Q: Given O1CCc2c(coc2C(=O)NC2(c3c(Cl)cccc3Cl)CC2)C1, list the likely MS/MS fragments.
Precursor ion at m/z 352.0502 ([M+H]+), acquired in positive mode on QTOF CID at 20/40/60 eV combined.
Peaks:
<peaks>
<pt mz="93.034" intensity="57"/>
<pt mz="115.055" intensity="164"/>
<pt mz="121.029" intensity="426"/>
<pt mz="149.015" intensity="91"/>
<pt mz="150.023" intensity="115"/>
<pt mz="151.039" intensity="999"/>
<pt mz="184.992" intensity="41"/>
<pt mz="352.051" intensity="441"/>
</peaks>
